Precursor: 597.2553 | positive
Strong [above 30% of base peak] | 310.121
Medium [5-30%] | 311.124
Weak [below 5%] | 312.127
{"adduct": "[2M+Na]+", "formula": "C17H18FNO2", "precursor_ion": "C34H36F2N2NaO4+", "fragments": "310.121 C17H18FNNaO2+", "instrument": "Bruker timsTOF Pro 2", "collision_energy": "40 eV", "ccs": "239.8"}
